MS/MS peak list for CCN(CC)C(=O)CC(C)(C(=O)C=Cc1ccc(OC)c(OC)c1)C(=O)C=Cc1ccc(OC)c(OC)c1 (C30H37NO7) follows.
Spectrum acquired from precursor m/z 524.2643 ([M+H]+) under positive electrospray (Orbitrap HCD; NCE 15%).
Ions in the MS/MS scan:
191.070:999 224.129:178
